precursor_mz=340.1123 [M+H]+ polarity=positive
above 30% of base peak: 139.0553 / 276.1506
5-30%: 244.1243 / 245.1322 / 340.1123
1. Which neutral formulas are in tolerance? C14H20ClF2NO4 (+0.4 ppm), C15H18FN3O3S (-0.8 ppm), C12H22ClF4NOS (+1.0 ppm), C9H19FN7O2PS (+2.3 ppm), C17H19ClFNO3 (+3.8 ppm); 40 CHNOPSFCl formulas within 5 ppm
2. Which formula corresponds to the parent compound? C15H18FN3O3S
3. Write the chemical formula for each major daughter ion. 139.0553 C8H8FO+
4. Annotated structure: COc1ccc(CS(=O)(=O)c2nnc3n2CCCCC3)cc1F
5. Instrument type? Orbitrap ID-X
6. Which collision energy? NCE 15%
